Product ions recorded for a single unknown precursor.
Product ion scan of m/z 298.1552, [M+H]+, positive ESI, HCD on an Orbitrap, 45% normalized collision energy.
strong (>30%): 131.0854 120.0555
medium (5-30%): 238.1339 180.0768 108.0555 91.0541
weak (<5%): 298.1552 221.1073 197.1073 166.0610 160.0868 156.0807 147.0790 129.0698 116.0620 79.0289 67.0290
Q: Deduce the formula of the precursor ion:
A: C17H20N3O2+
Q: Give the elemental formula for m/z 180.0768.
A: C8H10N3O2+
Q: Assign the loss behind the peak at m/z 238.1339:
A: C2H4O2
Q: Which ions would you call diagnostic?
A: 91.0541 = benzyl/tropylium
Q: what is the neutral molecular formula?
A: C17H19N3O2
Q: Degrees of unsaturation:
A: 10
Q: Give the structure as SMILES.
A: COC(=O)c1cc(C)nc(N2CCC(c3ccccc3)C2)n1
